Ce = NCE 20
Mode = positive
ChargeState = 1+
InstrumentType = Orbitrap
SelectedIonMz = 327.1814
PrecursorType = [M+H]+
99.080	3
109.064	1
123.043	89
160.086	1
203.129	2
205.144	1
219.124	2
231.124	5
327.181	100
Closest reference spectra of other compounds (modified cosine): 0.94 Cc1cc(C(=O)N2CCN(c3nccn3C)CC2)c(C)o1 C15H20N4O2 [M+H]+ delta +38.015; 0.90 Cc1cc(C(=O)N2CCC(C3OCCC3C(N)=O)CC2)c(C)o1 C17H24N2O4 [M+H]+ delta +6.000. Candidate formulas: C18H22N4O2 (-0.5 ppm), C9H24FN8O2P (-0.8 ppm), C15H23FN4O3 (-4.0 ppm), C15H28F2O3S (+4.3 ppm); 17 CHNOPSFCl formulas within 5 ppm. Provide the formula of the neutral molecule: C18H22N4O2. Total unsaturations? 10. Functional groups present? amide; pyrrolidine; furan; pyrimidine. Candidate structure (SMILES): Cc1ccnc(N2CC3CN(C(=O)c4cc(C)oc4C)CC3C2)n1.
